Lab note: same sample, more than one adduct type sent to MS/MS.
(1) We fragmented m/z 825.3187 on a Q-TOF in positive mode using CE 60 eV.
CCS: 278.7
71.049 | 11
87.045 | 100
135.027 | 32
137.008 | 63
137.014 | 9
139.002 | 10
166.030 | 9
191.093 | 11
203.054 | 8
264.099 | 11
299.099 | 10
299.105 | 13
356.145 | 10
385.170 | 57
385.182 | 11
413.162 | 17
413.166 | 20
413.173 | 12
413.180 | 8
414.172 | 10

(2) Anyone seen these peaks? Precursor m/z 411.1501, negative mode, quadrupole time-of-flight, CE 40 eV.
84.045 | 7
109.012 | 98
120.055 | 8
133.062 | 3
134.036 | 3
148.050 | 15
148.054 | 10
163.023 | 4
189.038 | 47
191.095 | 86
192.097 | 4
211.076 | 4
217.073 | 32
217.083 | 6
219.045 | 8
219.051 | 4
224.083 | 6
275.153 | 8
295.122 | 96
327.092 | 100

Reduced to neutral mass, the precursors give 412.1557 from 825.3187 as [2M+H]+; 412.1574 from 411.1501 as [M-H]-.
Which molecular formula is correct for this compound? C21H24N4O3S. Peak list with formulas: from the [M-H]- precursor, 327.092 C16H15N4O2S-; 217.073 C10H9N4O2-; 191.095 C9H11N4O-; 189.038 C11H9OS-; 109.012 C6H5S-. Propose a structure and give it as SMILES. O=C1CN(c2ccc(NC(=O)c3ccccc3SCC3CCCO3)cn2)CCN1. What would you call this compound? 2-{[(oxolan-2-yl)methyl]sulfanyl}-N-[6-(3-oxopiperazin-1-yl)pyridin-3-yl]benzamide.
